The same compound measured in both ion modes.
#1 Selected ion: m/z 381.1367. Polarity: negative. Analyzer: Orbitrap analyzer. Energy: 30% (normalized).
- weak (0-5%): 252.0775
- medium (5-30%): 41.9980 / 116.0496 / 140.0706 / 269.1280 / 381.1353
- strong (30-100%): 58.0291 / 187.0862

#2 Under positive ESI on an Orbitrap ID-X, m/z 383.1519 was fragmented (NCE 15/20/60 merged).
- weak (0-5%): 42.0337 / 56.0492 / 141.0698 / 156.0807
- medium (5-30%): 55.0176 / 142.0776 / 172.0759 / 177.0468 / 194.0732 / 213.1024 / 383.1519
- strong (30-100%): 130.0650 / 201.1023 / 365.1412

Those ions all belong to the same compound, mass 382.1440 from 381.1367 as [M-H]-; 382.1446 from 383.1519 as [M+H]+.
1. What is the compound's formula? C22H23ClN2O2
2. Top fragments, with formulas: from the [M+H]+ precursor, 365.1412 C22H22ClN2O+, 213.1024 C13H13N2O+, 201.1023 C12H13N2O+, 177.0468 C11H10Cl+, 130.0650 C9H8N+
3. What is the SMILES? O=C(CCc1c[nH]c2ccccc12)N1CCC(O)(c2ccc(Cl)cc2)CC1
